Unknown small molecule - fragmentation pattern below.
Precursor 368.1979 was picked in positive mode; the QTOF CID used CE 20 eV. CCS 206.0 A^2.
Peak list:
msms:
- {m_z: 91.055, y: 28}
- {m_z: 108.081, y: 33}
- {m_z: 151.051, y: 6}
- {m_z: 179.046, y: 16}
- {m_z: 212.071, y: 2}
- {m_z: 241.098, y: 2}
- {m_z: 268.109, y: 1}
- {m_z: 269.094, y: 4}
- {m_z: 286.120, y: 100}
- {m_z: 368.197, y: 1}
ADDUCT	[M+H]+
FORMULA	C21H25N3O3
SMILES	O=C(CNC(=O)c1ccnc(OC2CCCCC2)c1)NCc1ccccc1
NAME	N-benzyl-2-{[2-(cyclohexyloxy)pyridin-4-yl]formamido}acetamide
